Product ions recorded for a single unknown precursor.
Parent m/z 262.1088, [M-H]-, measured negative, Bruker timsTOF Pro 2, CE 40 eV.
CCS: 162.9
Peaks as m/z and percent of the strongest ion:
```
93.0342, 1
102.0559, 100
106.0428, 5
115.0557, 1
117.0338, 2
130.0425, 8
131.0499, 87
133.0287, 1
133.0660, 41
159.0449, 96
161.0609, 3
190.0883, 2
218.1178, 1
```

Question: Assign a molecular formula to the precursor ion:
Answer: C14H16NO4-
Question: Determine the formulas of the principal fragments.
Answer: 159.0449 C10H7O2-; 131.0499 C9H7O-; 102.0559 C4H8NO2-
Question: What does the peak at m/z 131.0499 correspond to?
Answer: C9H7O-
Question: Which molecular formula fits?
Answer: C14H17NO4
Question: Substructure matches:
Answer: carboxylic acid; amide; benzene ring
Question: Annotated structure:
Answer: CCN(CC(=O)O)C(=O)C1CCOc2ccccc21
